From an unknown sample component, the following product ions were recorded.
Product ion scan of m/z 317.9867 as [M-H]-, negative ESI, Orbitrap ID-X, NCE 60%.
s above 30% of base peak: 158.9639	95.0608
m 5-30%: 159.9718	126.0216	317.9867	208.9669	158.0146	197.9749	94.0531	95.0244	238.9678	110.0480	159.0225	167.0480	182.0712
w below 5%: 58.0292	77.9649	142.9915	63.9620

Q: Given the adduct [M-H]-, what is the neutral mass? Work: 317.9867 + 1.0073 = 318.9940 Da.
36 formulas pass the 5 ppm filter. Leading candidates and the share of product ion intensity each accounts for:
C10H11ClN3O3PS -2.4 ppm, 98%
C11H11Cl2N3O2S -2.9 ppm, 100%
C11H8Cl2FN3O3 +4.1 ppm, 90%
Fragment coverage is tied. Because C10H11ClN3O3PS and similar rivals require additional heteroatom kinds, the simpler C11H11Cl2N3O2S is chosen (-2.9 ppm; RDBE 7).
Diagnostic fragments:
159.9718 C6H4Cl2N-, loss of C5H6N2O2S
158.9639 C6H3Cl2N-, loss of C5H7N2O2S
142.9915 C4H3N2O2S-, loss of C7H7Cl2N
95.0608 C5H7N2-, loss of C6H3Cl2NO2S
94.0531 C5H6N2-, loss of C6H4Cl2NO2S
77.9649 NO2S-, loss of C11H10Cl2N2
The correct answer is N-(3,4-dichlorophenyl)-1,3-dimethyl-1H-pyrazole-4-sulfonamide, C11H11Cl2N3O2S, SMILES c1c(S(=O)(=O)Nc2ccc(Cl)c(Cl)c2)c(C)nn1C.
